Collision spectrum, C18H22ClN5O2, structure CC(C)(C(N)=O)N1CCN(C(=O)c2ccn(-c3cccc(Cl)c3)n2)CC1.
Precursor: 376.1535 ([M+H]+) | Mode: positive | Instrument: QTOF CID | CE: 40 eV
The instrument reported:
84.081 5
110.098 2
204.033 7
205.017 100
248.059 51
274.075 96
288.091 12
291.099 4
331.133 63
